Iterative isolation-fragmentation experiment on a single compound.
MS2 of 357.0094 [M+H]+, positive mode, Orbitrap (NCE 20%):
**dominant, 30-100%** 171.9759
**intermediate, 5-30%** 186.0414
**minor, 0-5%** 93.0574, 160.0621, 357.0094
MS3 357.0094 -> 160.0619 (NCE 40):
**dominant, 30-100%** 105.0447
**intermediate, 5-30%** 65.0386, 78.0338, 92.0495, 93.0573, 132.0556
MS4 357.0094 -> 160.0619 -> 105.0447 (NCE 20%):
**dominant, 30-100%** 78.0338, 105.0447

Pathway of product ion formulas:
C14H10BrN6O+ -(C7H4BrNO)-> C7H6N5+ -(CHN3)-> C6H5N2+
FORMULA	C14H9BrN6O
CLASS	Benzenoids > Benzene and substituted derivatives > N-phenylureas
SMILES	N#Cc1ccc(NC(=O)Nc2ccccc2Br)c2n[nH]nc12
